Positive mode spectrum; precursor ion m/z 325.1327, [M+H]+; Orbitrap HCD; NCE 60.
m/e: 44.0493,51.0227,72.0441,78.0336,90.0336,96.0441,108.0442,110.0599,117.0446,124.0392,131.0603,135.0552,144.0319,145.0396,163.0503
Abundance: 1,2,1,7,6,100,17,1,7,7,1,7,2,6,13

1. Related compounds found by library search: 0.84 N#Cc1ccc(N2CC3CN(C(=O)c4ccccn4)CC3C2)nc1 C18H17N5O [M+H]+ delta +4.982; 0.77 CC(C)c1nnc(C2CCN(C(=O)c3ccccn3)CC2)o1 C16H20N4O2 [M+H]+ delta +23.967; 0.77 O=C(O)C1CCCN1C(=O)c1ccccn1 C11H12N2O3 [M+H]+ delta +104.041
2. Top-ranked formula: C14H20N4O3S
3. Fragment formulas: 145.0396 C8H5N2O+; 117.0446 C7H5N2+
4. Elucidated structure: CC(C)CCN(C)C(=O)c1nc(S(N)(=O)=O)c2ccccn12
